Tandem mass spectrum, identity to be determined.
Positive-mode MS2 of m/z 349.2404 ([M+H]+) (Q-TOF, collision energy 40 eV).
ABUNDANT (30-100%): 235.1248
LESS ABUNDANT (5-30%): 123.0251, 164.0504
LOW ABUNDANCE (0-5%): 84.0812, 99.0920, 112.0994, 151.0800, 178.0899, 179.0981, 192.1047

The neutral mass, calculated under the [M+H]+ assumption, is 349.2404 - 1.0073 = 348.2331 Da.
Mass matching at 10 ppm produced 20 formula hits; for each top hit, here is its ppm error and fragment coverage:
C16H30F2N4O2 -1.6 ppm, 92%
C19H29FN4O +1.7 ppm, 100%
C19H32N4S -4.7 ppm, 91%
C22H28N4 +5.0 ppm, 85%
Consensus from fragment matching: C19H29FN4O (+1.7 ppm error, RDBE 7).
Peak-by-peak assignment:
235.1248 C13H16FN2O+, loss of C6H14N2
164.0504 C9H7FNO+, loss of C10H23N3
123.0251 C7H4FO+, loss of C12H26N4
Proposed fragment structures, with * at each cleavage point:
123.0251 *C(=O)c1ccc(*)c(F)c1
What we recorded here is 4-(4-ethylpiperazin-1-yl)-3-fluoro-N-methyl-N-(piperidin-4-yl)benzamide, with formula C19H29FN4O and SMILES C1CNCCC1N(C)C(=O)c1ccc(N2CCN(CC)CC2)c(F)c1.
